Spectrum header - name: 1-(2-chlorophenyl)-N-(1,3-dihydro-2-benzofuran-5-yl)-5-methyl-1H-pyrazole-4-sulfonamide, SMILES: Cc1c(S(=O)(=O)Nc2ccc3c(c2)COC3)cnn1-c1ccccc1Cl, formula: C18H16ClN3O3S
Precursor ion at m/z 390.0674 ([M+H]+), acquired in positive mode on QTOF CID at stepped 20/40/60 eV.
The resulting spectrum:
106.0656	11
107.0730	7
110.9999	4
130.0654	12
134.0606	14
138.0108	10
140.0265	9
142.0532	4
151.0183	6
157.0765	15
164.0265	5
177.0217	8
191.0379	9
192.0450	80
254.9993	16
390.0677	100
